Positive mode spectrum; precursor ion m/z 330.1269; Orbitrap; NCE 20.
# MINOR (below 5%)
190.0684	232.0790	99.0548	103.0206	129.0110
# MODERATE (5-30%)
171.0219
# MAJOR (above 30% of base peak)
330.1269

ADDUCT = [M+H]+
CANDIDATE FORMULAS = C17H19N3O2S (-0.5 ppm), C14H23ClF3NS (+1.3 ppm), C17H16F5N (-2.0 ppm), C11H25Cl2N5S (-3.5 ppm); 26 CHNOPSFCl formulas within 5 ppm
FORMULA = C17H19N3O2S
SMILES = COCCNC(=O)CCc1csc2nc(-c3ccccc3)cn12
